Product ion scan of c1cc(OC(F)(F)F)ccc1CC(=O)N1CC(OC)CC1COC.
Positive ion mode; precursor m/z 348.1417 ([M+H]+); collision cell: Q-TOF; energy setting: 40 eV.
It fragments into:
High (> 30 %): m/z 82.0658 [C5H8N+] / 114.0921 [C6H12NO+] / 175.0374 [C8H6F3O+] / 316.1169 [C15H17F3NO3+]
Mid (5–30 %): m/z 146.1180 [C7H16NO2+]
Low (≤ 5 %): m/z 80.0502 / 109.0453
Ion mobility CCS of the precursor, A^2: 174.1
